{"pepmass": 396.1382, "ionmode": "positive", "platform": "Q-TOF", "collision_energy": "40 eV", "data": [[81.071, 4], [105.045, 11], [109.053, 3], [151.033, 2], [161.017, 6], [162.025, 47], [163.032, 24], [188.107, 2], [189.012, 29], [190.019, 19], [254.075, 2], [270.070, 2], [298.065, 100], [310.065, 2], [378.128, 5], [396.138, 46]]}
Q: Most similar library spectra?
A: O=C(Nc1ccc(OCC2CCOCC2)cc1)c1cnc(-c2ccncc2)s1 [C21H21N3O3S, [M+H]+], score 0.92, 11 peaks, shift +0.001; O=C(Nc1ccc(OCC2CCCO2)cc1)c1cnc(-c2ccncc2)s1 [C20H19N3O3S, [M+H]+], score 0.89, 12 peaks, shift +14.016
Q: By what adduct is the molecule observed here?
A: [M+H]+
Q: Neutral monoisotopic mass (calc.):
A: 395.1304
Q: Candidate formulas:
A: C19H15F2N7O (+0.8 ppm), C21H21N3O3S (+1.4 ppm), C15H21ClF3N5O2 (-6.7 ppm); 138 CHNOPSFCl formulas within 10 ppm
Q: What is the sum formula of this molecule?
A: C21H21N3O3S
Q: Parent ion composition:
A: C21H22N3O3S+
Q: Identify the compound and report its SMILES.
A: O=C(Nc1ccc(OC2CCCCC2O)cc1)c1cnc(-c2ccncc2)s1
